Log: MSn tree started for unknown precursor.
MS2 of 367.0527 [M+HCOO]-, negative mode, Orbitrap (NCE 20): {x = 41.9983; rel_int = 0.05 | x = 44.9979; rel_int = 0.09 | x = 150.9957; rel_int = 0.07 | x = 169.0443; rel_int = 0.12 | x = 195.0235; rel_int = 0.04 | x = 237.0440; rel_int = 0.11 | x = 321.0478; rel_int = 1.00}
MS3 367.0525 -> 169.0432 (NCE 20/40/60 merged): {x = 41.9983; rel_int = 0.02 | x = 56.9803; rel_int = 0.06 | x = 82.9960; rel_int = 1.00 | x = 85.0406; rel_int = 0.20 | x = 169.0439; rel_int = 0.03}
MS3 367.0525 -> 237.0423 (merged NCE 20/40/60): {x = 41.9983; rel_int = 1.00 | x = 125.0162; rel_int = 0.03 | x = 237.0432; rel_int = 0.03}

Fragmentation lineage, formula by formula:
C16H16ClN2O4S- -(C5H6O2S)-> C11H10ClN2O2-
Formula	C15H15ClN2O2S
Smiles	O=C(Cc1ccc(Cl)cc1)NCCNC(=O)c1cccs1
